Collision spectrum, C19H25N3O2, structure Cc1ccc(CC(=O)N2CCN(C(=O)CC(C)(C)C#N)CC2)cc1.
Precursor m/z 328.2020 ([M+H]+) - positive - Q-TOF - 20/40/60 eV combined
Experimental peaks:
+++ (> 30 %): 105.0704 [C8H9+] 196.1454 [C10H18N3O+] 328.2029 [C19H26N3O2+]
++ (5–30 %): 87.0923 [C4H11N2+] 153.1030 [C8H13N2O+]
+ (≤ 5 %): 77.0391 [C6H5+] 79.0548 [C6H7+] 103.0546 [C8H7+] 179.1192 [C10H15N2O+]
